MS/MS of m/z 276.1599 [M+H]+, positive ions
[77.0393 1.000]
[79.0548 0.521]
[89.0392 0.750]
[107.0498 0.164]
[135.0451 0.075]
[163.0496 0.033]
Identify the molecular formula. C16H21NO3
Exercise: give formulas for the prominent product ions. 89.0392 C7H5+, 79.0548 C6H7+, 77.0393 C6H5+
Diagnostic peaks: 77.0393 = phenyl
Which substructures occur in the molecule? carboxylic acid, amide, benzene ring
Give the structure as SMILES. CC(C)CC1(NC(=O)c2cccc(CC(=O)O)c2)CC1
Which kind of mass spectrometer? Bruker timsTOF Pro 2
Energy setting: 60 eV
Collision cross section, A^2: 166.8
